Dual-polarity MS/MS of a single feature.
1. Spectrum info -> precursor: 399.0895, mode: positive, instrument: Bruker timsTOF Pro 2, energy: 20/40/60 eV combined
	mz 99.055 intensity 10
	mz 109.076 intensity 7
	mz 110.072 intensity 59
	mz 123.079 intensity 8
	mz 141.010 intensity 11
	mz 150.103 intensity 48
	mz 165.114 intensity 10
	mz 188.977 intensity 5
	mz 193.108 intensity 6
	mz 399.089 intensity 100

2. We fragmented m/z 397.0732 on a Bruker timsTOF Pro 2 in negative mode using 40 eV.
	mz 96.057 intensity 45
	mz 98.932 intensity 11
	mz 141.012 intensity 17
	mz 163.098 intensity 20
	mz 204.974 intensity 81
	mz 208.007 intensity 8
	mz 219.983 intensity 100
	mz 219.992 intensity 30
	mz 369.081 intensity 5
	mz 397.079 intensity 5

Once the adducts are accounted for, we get 398.0822 from 399.0895 as [M+H]+, 398.0805 from 397.0732 as [M-H]-.
1. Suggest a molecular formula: C16H19ClN4O4S
2. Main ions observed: from the [M-H]- precursor, 219.983 C7H7ClNO3S-; 208.007 C9H6NO3S-; 204.974 C7H6ClO3S-; 141.012 C7H6ClO-; 96.057 C4H6N3-
3. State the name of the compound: 2-chloro-5-methoxy-N-[1-(1-methyl-1H-pyrazol-5-yl)-2-oxopiperidin-3-yl]benzene-1-sulfonamide
4. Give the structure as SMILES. COc1ccc(Cl)c(S(=O)(=O)NC2CCCN(c3ccnn3C)C2=O)c1
